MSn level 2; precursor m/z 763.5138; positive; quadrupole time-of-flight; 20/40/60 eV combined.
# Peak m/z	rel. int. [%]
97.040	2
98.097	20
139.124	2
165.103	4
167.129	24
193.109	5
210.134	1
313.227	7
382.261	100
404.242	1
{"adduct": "[2M+H]+", "neutral_mass": "381.2529", "formula": "C22H31N5O", "fragments": "382.261 C22H32N5O+; 313.227 C20H29N2O+; 193.109 C9H13N4O+; 167.129 C8H15N4+; 98.097 C6H12N+", "smiles": "c1ccccc1CC1(CNC(=O)N2CCC(Cn3ccnn3)CC2)CCCC1"}
